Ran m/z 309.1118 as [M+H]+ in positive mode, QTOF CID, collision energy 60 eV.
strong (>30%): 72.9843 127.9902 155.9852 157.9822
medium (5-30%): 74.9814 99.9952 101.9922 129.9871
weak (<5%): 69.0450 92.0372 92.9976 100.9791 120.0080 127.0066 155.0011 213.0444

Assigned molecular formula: C14H17ClN4O2. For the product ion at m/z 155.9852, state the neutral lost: C8H15N3. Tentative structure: O(CC)c1ncc(C(=O)NC(C)Cn2ccnc2)cc1Cl.
